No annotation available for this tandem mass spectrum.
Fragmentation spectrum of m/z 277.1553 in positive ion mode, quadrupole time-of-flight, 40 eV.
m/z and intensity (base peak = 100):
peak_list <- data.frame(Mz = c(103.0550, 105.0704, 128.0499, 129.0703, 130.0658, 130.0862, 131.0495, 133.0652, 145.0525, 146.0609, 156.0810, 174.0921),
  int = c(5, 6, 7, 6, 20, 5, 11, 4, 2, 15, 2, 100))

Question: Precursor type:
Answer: [M+H]+
Question: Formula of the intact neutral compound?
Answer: C15H20N2O3
Question: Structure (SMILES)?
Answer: c1cccc2c1C(=O)N(CCNC(=O)COCC)CC2
